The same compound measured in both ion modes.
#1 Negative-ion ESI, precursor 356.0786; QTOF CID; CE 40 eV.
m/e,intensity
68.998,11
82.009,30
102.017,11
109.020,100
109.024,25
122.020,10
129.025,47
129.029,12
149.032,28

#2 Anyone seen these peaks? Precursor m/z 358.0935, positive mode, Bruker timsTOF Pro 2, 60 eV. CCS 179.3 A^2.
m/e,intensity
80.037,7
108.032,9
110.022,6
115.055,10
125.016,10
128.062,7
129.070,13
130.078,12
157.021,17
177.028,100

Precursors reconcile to 357.0859 from 356.0786 as [M-H]-; 357.0862 from 358.0935 as [M+H]+.
FORMULA: C16H15ClF3N3O
FRAGMENTS: from the [M-H]- precursor, 149.032 C5H4F3N2-, 109.020 C5H2FN2-
SMILES: O=C(NCC1(c2cccc(Cl)c2)CC1)c1cnn(CC(F)(F)F)c1
